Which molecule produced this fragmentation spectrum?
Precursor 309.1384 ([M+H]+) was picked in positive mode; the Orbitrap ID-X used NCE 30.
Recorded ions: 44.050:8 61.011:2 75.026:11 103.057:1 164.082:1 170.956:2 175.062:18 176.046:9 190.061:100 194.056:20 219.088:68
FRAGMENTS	219.088 C10H11N4O2+, 190.061 C9H8N3O2+, 176.046 C8H6N3O2+, 175.062 C8H7N4O+, 75.026 C3H7S+
FORMULA	C14H20N4O2S
GROUPS	amide; methoxy; thioether; pyridine; pyrazole
SMILES	COc1c(C(=O)NCCSC(C)C)cnc2c1cnn2C
